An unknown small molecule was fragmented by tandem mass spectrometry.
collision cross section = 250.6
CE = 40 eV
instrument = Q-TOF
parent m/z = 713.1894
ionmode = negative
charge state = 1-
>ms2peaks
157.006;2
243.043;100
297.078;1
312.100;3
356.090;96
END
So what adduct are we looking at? [2M-H]-
MONOISOTOPIC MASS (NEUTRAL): 357.0979
Identify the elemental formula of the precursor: C32H39Cl2N2O12-
Major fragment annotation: 356.090 C16H19ClNO6-
Which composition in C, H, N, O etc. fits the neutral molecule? C16H20ClNO6
Ring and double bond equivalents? 7
Structure, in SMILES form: CCCOc1c(Cl)cc(C(=O)N2CCOCC2C(=O)O)cc1OC
